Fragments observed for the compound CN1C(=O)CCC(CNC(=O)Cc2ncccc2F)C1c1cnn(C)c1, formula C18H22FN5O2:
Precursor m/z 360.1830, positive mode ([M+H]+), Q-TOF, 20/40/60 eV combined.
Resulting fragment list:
strong (>30%): 206.1300 133.0765 [C8H9N2+]
medium (5-30%): 110.0407 [C6H5FN+] 194.1295 175.0871 [C10H11N2O+] 167.0621 [C8H8FN2O+] 138.0354 [C7H5FNO+] 360.1842 [C18H23FN5O2+] 147.0922 [C9H11N2+] 149.1077 [C9H13N2+] 121.0770
weak (<5%): 118.0564 106.0657 132.0744 95.0613 163.0871 [C9H11N2O+]
CCS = 180.1
